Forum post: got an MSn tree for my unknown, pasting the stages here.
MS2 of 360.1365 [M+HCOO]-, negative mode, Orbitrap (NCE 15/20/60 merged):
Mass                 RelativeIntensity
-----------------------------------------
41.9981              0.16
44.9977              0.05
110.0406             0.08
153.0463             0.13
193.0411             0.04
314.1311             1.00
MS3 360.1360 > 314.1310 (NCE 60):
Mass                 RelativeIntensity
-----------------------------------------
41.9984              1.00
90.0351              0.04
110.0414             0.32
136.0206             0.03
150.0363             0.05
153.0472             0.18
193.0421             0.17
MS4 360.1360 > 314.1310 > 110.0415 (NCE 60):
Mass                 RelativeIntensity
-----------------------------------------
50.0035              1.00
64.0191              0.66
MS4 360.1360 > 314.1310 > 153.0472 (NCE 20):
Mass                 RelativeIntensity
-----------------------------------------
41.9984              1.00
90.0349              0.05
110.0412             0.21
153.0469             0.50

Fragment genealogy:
C18H19FN3O4- -(CH2O2)-> C17H17FN3O2- -(C11H12N2O2)-> C6H5FN-
C18H19FN3O4- -(CH2O2)-> C17H17FN3O2- -(C10H11NO)-> C7H6FN2O-
Question: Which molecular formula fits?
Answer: C17H18FN3O2
Question: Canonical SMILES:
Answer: O=C(CN(CC)c1ccccc1)Nc1ccc(F)c(C(N)=O)c1
